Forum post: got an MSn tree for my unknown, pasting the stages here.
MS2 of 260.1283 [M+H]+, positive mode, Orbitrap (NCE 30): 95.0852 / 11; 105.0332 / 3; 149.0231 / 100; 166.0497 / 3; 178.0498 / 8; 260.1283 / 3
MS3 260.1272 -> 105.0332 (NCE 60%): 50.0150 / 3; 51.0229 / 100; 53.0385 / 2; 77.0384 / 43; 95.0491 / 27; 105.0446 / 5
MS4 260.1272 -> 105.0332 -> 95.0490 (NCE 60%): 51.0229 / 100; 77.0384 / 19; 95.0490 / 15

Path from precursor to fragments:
C15H18NO3+ -(C8H13NO2)-> C7H5O+
- Composition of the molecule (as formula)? C15H17NO3
- Proposed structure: C1(C)(C)C2CN(C(=O)c3ccc(C(=O)O)cc3)CC21
